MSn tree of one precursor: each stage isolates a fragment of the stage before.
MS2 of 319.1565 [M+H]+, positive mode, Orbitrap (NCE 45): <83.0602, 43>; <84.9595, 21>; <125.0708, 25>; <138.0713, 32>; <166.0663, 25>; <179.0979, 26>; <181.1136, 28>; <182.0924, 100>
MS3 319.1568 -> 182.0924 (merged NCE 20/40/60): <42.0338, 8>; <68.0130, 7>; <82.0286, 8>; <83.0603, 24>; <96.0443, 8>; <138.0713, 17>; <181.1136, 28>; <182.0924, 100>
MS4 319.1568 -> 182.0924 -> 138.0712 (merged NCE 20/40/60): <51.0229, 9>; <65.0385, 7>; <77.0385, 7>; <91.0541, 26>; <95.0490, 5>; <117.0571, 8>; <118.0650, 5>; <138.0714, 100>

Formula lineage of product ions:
C16H20FN4O2+ -(C8H8FN)-> C8H12N3O2+
Question: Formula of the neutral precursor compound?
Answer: C16H19FN4O2
Question: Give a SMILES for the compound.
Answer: N1(c2ccccc2F)CCN(c2cc(=O)n(C)c(=O)n2C)CC1
